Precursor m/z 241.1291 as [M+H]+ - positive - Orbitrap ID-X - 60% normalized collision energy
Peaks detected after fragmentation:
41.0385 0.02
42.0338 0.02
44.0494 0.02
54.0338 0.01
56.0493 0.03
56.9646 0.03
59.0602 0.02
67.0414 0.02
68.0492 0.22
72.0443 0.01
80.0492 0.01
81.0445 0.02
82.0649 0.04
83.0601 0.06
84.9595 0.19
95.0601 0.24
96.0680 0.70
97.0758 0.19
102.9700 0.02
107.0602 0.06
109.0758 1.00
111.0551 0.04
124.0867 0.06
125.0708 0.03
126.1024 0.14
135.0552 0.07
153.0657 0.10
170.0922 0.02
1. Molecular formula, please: C10H16N4O3
2. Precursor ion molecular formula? C10H17N4O3+
3. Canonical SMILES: Cn1cncc1CC(NC(=O)CCN)C(=O)O
4. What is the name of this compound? Anserine
5. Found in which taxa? Pyropia yezoensis, Caenorhabditis elegans
